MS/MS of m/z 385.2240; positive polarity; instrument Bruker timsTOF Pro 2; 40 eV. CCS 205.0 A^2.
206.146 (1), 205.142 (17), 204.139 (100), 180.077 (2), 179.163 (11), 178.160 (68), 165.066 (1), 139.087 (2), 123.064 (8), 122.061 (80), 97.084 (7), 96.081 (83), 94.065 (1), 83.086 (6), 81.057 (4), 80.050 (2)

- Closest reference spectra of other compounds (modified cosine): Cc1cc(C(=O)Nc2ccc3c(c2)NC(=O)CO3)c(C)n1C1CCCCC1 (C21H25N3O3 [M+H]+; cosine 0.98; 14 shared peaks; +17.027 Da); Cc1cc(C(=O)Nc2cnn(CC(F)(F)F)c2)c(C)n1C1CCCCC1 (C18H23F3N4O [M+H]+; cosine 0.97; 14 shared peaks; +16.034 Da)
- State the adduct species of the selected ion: [M+H]+
- Give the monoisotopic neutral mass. 384.2161
- Which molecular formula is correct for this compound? C21H28N4O3
- What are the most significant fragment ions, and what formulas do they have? 204.139 C13H18NO+, 122.061 C7H8NO+, 96.081 C6H10N+
- Substructures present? amide; methoxy; urea; benzene ring
- Top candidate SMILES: COc1ccc(NC(=O)c2cc(C)n(C3CCCCC3)c2C)cc1NC(N)=O
- What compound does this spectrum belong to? N-[3-(carbamoylamino)-4-methoxyphenyl]-1-cyclohexyl-2,5-dimethyl-1H-pyrrole-3-carboxamide
